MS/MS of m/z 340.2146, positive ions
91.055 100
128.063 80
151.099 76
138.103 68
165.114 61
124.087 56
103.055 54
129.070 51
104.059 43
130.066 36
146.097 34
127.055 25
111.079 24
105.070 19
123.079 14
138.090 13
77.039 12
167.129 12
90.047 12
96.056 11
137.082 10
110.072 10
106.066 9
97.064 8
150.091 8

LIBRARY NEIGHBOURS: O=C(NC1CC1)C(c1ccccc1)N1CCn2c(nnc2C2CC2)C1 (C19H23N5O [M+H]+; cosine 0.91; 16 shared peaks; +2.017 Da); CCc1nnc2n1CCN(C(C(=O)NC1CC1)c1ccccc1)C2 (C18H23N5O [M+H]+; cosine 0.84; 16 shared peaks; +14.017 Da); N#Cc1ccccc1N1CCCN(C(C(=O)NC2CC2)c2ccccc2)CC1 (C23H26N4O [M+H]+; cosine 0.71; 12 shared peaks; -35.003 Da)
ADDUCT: [M+H]+
FORMULA: C19H25N5O
FRAGMENTS: 165.114 C8H13N4+, 151.099 C7H11N4+, 138.103 C7H12N3+, 129.070 C10H9+, 128.063 C10H8+, 124.087 C6H10N3+, 103.055 C8H7+, 91.055 C7H7+
DIAGNOSTIC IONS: 91.055 = benzyl/tropylium
SMILES: CC(C)c1nnc2n1CCN(C(C(=O)NC1CC1)c1ccccc1)C2
INSTRUMENT: Bruker timsTOF Pro 2
COLLISION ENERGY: 60 eV
